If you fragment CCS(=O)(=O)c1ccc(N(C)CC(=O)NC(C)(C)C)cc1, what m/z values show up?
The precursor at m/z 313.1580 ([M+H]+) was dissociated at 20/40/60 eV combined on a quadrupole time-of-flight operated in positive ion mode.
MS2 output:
{"peaks": [[118.065, 7], [119.073, 54], [184.043, 22], [212.074, 100], [214.072, 6], [257.096, 17], [313.159, 6]]}
